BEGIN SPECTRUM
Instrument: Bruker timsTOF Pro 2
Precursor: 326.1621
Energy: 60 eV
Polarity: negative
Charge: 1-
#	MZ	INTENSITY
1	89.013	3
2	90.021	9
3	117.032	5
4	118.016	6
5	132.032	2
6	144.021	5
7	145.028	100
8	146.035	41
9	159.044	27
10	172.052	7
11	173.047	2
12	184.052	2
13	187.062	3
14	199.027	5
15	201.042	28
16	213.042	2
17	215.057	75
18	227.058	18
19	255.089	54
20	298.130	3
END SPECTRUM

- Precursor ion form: [M-H]-
- Precursor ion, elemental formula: C17H20N5O2-
- m/z 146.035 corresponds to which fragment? C7H4N3O-
- What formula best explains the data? C17H21N5O2
- Structure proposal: O=C(c1cc2c(=O)[nH]cnc2cn1)N1CCCC(N2CCCC2)C1
